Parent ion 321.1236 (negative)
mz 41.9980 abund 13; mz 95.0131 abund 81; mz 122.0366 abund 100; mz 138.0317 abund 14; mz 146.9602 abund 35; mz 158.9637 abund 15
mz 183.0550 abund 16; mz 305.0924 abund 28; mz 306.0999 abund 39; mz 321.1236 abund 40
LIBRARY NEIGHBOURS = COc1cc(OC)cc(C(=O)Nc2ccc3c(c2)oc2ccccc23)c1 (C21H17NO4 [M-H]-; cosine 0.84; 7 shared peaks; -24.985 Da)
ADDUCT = [M-H]-
FORMULA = C19H18N2O3
FRAGMENTS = 306.0999 C18H14N2O3-, 305.0924 C18H13N2O3-, 183.0550 C11H7N2O-, 122.0366 C7H6O2-, 41.9980 CNO-
NEUTRAL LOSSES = CH3 (a methyl radical) to 306.0999
SMILES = COc1cc(OC)cc(C(=O)Nc2cccc3nc(C)ccc23)c1
INSTRUMENT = Orbitrap ID-X
COLLISION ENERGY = 45% (normalized)
